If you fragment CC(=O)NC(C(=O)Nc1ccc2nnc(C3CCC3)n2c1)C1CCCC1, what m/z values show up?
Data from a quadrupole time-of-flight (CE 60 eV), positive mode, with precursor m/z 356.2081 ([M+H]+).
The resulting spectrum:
**abundant (>30%)** 98.0973 [C6H12N+], 108.0564, 134.0356, 161.0829 [C8H9N4+], 187.0623 [C9H7N4O+], 203.0934 [C10H11N4O+], 241.1457 [C14H17N4+]
**less abundant (5-30%)** 79.0551 [C6H7+], 81.0458 [C4H5N2+], 81.0707 [C6H9+], 106.0407, 107.0248 [C5H3N2O+], 134.0717
**low abundance (<5%)** 162.0666, 189.1146 [C10H13N4+], 215.0930 [C11H11N4O+]
